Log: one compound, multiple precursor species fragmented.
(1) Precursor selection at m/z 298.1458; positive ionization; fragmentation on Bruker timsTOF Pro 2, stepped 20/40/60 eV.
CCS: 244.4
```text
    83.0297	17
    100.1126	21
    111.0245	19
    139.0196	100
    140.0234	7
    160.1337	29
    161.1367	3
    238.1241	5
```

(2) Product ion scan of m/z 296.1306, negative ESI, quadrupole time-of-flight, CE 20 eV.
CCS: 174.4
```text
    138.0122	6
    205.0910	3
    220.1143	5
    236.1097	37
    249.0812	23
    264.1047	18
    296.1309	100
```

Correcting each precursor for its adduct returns 297.1385 from 298.1458 as [M+H]+, 297.1379 from 296.1306 as [M-H]-.
- Provide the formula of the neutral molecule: C15H20FNO4
- Annotated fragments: from the [M-H]- precursor, 264.1047 C14H15FNO3-, 249.0812 C13H12FNO3-, 236.1097 C13H15FNO2-, 220.1143 C13H15FNO-, 138.0122 C7H3FO2-
- Structure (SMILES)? COC(=O)C(CC(C)C)N(C)C(=O)c1ccc(O)c(F)c1
